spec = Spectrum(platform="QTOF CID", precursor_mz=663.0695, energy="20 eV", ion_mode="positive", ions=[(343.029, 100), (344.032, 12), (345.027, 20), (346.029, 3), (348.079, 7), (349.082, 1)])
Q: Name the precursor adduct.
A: [2M+Na]+
Q: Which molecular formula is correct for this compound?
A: C12H14ClFN2O3S
